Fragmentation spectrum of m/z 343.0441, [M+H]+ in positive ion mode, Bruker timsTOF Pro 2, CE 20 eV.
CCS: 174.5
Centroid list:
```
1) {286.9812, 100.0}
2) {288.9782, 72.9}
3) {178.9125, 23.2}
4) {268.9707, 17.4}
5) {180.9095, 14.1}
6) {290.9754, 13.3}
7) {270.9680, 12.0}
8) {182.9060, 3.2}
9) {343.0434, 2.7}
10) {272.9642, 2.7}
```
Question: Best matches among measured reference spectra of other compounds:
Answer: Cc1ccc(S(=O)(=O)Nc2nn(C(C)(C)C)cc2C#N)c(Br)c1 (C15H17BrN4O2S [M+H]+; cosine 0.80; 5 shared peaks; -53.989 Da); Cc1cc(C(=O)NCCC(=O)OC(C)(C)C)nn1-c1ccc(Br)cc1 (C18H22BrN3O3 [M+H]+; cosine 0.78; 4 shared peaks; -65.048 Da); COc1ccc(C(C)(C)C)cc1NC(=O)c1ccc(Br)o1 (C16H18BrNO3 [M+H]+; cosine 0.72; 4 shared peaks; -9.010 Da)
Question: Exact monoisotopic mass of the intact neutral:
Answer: 342.0360
Question: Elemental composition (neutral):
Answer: C15H16Cl2N2OS
Question: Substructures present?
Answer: amide; aniline nitrogen; benzene ring; thiophene; aryl chloride
Question: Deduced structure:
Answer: CC(C)(C)Nc1ccccc1NC(=O)c1cc(Cl)sc1Cl
